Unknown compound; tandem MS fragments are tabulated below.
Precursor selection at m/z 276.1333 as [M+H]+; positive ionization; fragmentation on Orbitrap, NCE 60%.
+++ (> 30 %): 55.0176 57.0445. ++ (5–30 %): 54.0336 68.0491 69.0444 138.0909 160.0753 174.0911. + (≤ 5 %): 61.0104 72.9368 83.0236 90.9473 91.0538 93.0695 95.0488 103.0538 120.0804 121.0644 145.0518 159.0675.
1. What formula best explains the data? C14H17N3O3
2. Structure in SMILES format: CCc1ccc(O)c(NC(=O)CCc2nc(C)no2)c1
